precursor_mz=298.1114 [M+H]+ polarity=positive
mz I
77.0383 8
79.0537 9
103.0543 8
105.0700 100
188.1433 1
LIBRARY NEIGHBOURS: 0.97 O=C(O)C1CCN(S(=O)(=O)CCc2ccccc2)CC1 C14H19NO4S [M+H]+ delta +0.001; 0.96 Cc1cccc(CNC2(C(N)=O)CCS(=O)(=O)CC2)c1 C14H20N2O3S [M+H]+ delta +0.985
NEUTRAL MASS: 297.1035
FORMULA: C14H19NO4S
DIAGNOSTIC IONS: 77.0383 = phenyl
GROUPS: carboxylic acid; sulfonamide; benzene ring; piperidine
SMILES: O=C(O)C1CCCN(S(=O)(=O)CCc2ccccc2)C1
INSTRUMENT: Bruker timsTOF Pro 2
COLLISION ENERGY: 40 eV
CCS: 157.8
